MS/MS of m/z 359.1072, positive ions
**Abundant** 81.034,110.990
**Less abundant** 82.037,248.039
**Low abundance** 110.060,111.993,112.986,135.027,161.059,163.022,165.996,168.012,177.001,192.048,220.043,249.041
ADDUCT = [M+H]+
CANDIDATE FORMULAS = C18H18N2O4S (+3.3 ppm), C16H20FO6P (+4.9 ppm), C10H17F3N6O3S (-10.0 ppm); 118 CHNOPSFCl formulas within 10 ppm
FORMULA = C18H18N2O4S
FRAGMENTS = 248.039 C12H10NO3S+, 110.990 C5H3OS+, 81.034 C5H5O+
SMILES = CN(Cc1ccco1)C(=O)c1ccc(C(=O)N(C)Cc2ccco2)s1
INSTRUMENT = Bruker timsTOF Pro 2
COLLISION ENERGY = 40 eV
CCS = 187.5
